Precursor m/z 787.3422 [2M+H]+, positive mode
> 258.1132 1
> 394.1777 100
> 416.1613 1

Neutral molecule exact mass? 393.1689
State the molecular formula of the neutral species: C22H23N3O4
Present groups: tertiary amine, aniline nitrogen, nitro, benzene ring, piperazine
Inferred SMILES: CCc1ccc2c(CN3CCN(c4ccccc4[N+](=O)[O-])CC3)cc(=O)oc2c1
Instrument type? Bruker timsTOF Pro 2
Collision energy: 40 eV
Collision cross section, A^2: 276.7
